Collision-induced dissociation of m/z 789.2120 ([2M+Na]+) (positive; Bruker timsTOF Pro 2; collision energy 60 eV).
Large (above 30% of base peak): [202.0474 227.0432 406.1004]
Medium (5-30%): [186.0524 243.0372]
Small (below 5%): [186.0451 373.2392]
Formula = C19H17N3O6
Smiles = COc1ccc(-c2nonc2NC(=O)C2COc3ccccc3O2)cc1OC
